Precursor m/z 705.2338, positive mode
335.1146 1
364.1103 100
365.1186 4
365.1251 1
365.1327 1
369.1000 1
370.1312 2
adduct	[2M+Na]+
formula	C15H20FN3O3S
instrument	Bruker timsTOF Pro 2
collision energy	20 eV
ccs	264.6
